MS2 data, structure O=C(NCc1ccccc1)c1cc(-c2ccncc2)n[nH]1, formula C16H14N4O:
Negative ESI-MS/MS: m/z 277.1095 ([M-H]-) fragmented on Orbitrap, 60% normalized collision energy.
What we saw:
# big peaks (over 30%)
40.019 65.014 103.030 144.056
# mid-size peaks (5 to 30%)
117.046
